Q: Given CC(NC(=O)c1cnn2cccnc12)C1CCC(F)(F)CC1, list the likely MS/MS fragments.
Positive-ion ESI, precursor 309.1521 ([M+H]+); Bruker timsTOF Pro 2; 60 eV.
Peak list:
s > 30 %: 146.036 [C7H4N3O+]; 118.041 | m 5–30 %: 91.030 | w ≤ 5 %: 79.030
